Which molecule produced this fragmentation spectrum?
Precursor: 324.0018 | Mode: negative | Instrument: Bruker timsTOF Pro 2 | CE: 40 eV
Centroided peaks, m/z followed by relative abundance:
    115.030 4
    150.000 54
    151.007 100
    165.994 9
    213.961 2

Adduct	[M-H]-
Formula	C13H9ClFN3O2S
Groups	aniline nitrogen, sulfonamide, benzene ring, pyridine, aryl fluoride, aryl chloride
Smiles	O=S(=O)(Nc1cccc(F)c1)c1c[nH]c2ncc(Cl)cc12
